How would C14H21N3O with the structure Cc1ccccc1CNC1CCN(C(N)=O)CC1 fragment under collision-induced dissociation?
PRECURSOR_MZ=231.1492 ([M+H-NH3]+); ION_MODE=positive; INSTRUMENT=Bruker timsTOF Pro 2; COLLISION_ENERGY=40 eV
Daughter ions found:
77.038   17; 79.055   11; 103.056   8; 105.071   100
Collision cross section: 151.0
